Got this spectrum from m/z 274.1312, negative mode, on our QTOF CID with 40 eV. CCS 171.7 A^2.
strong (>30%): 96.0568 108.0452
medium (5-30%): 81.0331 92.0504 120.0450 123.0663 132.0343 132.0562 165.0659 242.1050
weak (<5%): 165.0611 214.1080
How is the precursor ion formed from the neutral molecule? [M-H]-. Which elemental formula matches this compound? C13H17N5O2. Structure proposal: CCc1nc(CNC(=O)c2ccc(C)nc2OC)n[nH]1.
